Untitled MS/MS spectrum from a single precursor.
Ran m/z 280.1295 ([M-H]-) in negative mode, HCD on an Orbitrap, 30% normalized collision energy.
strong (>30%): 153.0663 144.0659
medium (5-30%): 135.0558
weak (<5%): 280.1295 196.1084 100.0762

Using [M-H]-, the arithmetic 280.1295 + 1.0073 gives 281.1368 Da for M.
Mass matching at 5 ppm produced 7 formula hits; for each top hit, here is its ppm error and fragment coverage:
C8H20ClN7O2 +0.3 ppm, 3%
C11H21F2N3OS -2.0 ppm, 51%
C13H19N3O4 -2.8 ppm, 100%
C13H22ClF2NO +3.5 ppm, 1%
Fragment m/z 196.1084 (C9H14N3O2-) is derivable from C13H19N3O4 only; C11H21F2N3OS lacks the atoms for it.
Formula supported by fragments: C13H19N3O4, -2.8 ppm, RDBE 6.
How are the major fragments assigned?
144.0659 C6H10NO3-, loss of C7H8N2O
135.0558 C7H7N2O-, loss of C6H11NO3
This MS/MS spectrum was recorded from Cc1n[nH]c(C)c1CC(=O)N1CCOC(CC(=O)O)C1, which has the formula C13H19N3O4.
Any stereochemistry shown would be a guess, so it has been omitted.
